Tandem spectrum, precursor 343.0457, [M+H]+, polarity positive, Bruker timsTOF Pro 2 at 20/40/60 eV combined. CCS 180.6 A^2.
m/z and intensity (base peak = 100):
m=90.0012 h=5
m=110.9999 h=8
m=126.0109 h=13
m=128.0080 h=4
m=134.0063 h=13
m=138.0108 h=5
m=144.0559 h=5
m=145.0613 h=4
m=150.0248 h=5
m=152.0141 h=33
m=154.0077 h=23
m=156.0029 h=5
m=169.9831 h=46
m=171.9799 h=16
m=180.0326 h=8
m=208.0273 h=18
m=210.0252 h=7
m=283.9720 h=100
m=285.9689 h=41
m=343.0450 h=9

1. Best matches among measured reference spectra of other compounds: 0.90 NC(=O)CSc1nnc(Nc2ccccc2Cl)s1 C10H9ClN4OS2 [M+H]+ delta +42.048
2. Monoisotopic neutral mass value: 342.0376
3. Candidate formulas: C14H10F3N2O3P (+0.9 ppm), C13H15ClN4OS2 (+2.5 ppm), C12H20Cl2N2OS2 (-2.9 ppm), C9H5F3N10S (+3.7 ppm), C10H11ClN8O2S (-8.8 ppm); 126 CHNOPSFCl formulas within 10 ppm
4. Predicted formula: C13H15ClN4OS2
5. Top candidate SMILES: CC(C)NC(=O)CSc1nnc(Nc2ccccc2Cl)s1
